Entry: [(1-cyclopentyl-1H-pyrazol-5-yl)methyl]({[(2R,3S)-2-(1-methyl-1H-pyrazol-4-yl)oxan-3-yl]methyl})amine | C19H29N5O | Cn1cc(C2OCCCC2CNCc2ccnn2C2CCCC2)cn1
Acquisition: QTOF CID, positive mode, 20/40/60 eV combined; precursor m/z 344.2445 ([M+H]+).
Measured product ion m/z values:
{"peaks": [[67.0546,3,"C5H7+"],[81.0449,62,"C4H5N2+"],[83.0606,25,"C4H7N2+"],[95.0609,8,"C5H7N2+"],[110.0716,24,"C5H8N3+"],[121.0759,3,"C7H9N2+"],[149.1080,53,"C9H13N2+"],[167.1184,29,"C9H15N2O+"],[178.1347,100,"C10H16N3+"],[315.2171,6,"C18H27N4O+"],[344.2442,4,"C19H30N5O+"]]}
